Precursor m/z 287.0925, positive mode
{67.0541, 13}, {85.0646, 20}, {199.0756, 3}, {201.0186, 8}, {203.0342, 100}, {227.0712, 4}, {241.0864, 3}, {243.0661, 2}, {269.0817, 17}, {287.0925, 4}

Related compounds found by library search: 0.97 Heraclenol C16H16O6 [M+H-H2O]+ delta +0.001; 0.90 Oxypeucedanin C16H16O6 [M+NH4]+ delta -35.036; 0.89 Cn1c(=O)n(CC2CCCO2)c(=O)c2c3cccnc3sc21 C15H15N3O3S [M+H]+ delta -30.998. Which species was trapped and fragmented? [M+H]+. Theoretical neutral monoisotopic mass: 286.0841. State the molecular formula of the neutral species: C16H14O5. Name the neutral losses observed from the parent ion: H2O (water) to 269.0817. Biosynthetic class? Shikimates and Phenylpropanoids / Coumarins / Furocoumarins. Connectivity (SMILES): c1(=O)ccc2cc3ccoc3c(OCC3OC3(C)C)c2o1. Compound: Heraclenin. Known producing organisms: Prangos uloptera, Ammi majus, among others. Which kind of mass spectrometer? Orbitrap ID-X. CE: 15% (normalized).
